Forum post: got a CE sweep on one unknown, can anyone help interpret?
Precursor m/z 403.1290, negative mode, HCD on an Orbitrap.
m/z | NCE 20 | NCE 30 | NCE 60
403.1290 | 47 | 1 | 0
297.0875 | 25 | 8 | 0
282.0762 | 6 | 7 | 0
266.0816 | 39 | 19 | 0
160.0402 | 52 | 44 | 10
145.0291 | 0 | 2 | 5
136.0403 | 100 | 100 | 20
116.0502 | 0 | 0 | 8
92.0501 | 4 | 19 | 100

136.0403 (C7H6NO2-) dominates at low energy and 92.0501 (C6H6N-) at high energy.
ADDUCT	[M-H]-
FORMULA	C23H20N2O5
NAME	bentiromide
SMILES	O=C(O)c1ccc(NC(=O)C(Cc2ccc(O)cc2)NC(=O)c2ccccc2)cc1
